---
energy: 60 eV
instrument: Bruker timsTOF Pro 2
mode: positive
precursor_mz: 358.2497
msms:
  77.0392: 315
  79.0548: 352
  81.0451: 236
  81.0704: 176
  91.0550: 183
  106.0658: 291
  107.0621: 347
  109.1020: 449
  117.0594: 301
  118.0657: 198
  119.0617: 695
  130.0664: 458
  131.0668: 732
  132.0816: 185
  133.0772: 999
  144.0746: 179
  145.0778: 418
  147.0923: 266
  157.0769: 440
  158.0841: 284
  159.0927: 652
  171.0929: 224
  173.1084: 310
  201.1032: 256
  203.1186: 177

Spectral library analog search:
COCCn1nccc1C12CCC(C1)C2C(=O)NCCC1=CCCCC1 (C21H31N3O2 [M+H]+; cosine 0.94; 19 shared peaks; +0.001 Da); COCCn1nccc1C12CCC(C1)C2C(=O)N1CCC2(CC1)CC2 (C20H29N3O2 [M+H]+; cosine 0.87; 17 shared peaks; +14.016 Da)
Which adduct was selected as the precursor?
[M+H]+
What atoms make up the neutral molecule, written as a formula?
C21H31N3O2
Precursor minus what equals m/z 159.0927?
C11H21NO2
Calculate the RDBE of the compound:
8
Library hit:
N-({bicyclo[2.2.1]heptan-1-yl}methyl)-1-[1-(2-methoxyethyl)-1H-pyrazol-5-yl]bicyclo[2.1.1]hexane-5-carboxamide
Structure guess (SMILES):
C12CCC(CNC(=O)C3C4CCC3(c3ccnn3CCOC)C4)(CC1)C2
